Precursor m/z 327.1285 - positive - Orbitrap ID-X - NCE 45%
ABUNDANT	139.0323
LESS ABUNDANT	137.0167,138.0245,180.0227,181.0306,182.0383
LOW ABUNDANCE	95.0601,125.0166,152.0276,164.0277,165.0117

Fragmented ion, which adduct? [M+H]+. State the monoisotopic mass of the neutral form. 326.1201. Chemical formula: C17H18N4OS. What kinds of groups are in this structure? amide; benzene ring; imidazole; thiazole. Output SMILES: N(=Cc1ccc(C(C)C)cc1)NC(=O)c1c(C)nc2sccn12.
